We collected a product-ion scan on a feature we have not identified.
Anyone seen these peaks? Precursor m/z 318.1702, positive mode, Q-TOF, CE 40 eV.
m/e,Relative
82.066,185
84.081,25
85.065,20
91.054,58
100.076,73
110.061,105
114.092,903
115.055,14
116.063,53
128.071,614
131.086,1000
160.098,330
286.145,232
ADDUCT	[M+H]+
FORMULA	C18H23NO4
SMILES	COCC1(C(=O)O)CCCN1C(=O)Cc1ccc2c(c1)CCC2
